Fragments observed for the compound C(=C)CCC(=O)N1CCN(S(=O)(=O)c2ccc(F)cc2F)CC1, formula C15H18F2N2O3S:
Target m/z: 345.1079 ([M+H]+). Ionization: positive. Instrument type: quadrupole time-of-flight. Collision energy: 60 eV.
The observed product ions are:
s over 30%: [85.077]
m 5 to 30%: [101.020 / 113.020 / 114.091 / 129.015]
w up to 5%: [98.061 / 124.076 / 141.025]
CCS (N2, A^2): 171.0
